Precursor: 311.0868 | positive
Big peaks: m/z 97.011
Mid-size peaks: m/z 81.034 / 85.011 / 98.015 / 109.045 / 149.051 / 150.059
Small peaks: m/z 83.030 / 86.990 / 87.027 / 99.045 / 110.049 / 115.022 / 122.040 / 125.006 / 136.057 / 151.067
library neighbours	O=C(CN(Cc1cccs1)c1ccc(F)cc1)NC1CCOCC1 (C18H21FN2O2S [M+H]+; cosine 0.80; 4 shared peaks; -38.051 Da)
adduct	[M+H]+
neutral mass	310.0787
formula	C14H15FN2O3S
fragments	151.067 C8H8FN2+, 149.051 C8H6FN2+, 109.045 C7H6F+
diagnostic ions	109.045 = fluorobenzyl
smiles	Cc1ccc(-c2noc(CC3CCCS3(=O)=O)n2)cc1F
instrument	Bruker timsTOF Pro 2
collision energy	60 eV
ccs	166.5
